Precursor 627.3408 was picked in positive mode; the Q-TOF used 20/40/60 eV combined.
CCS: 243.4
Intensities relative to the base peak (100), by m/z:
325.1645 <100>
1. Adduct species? [2M+Na]+
2. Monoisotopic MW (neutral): 302.1743
3. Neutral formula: C16H22N4O2
